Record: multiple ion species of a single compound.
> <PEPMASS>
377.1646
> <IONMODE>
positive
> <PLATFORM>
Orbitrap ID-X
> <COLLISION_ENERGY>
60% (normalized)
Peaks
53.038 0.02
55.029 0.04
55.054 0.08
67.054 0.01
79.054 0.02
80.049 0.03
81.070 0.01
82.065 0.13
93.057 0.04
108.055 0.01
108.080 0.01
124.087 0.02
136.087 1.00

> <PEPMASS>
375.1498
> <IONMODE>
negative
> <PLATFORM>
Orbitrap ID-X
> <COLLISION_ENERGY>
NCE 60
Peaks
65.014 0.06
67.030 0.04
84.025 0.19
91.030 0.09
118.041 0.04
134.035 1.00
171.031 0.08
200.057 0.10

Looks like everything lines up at 376.1573 from 377.1646 as [M+H]+, 376.1571 from 375.1498 as [M-H]- neutral.
Q: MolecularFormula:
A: C16H18F2N8O
Q: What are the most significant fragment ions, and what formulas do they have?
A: from the [M-H]- precursor, 200.057 C9H6N5O-; 171.031 C8H3N4O-; 134.035 C6H4N3O-; 91.030 C5H3N2-; 65.014 C3HN2-
Q: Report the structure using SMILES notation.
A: O=C(Nc1cnn(Cc2nnc3n2CCCC3)c1)c1ccnn1CC(F)F
